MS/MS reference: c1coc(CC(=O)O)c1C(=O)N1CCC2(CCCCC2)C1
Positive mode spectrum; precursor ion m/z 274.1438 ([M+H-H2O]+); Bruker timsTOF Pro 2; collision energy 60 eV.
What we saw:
strong (>30%): 109.0288
medium (5-30%): 77.0409 81.0332 91.0535 95.0733 115.0525
Ion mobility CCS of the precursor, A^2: 163.3
